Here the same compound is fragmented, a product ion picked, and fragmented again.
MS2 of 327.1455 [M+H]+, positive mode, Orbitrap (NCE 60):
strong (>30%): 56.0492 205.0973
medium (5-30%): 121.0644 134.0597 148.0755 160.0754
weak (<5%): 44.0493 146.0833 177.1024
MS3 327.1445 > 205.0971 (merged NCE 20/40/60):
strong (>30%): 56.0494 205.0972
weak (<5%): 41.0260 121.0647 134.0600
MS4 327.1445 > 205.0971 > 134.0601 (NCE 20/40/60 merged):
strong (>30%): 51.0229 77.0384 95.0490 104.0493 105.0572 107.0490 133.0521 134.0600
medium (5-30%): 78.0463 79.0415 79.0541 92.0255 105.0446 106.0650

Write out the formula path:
C17H19N4O3+ -(C6H6N2O)-> C11H13N2O2+ -(C3H5NO)-> C8H8NO+
formula: C17H18N4O3
smiles: c1cccc(N2CCN(CC(=O)Nc3cccnc3)C2=O)c1OC
